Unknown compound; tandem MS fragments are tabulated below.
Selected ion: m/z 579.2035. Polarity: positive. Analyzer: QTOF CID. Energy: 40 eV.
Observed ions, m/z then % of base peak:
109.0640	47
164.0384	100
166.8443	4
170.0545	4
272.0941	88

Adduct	[2M+H]+
Formula	C12H19NO5S
Smiles	S1(=O)(=O)CCCC1C(=O)NCC(CC1CC1)C(=O)O
